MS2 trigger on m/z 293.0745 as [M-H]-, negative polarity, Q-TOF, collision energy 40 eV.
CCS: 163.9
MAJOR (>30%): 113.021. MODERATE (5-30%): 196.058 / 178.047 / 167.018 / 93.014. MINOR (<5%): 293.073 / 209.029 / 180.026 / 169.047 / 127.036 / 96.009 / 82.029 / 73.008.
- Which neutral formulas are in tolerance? C14H12F2N2O3 (+0.6 ppm), C9H15F5N2OS (-2.5 ppm), C7H17F2N2O6P (+8.7 ppm); 52 CHNOPSFCl formulas within 10 ppm
- Neutral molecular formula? C14H12F2N2O3
- Functional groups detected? amide, imide, benzene ring, aryl fluoride
- Candidate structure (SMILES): C1(N(C(=O)c2ccc(F)c(F)c2)C2CC(=O)NC2=O)CC1
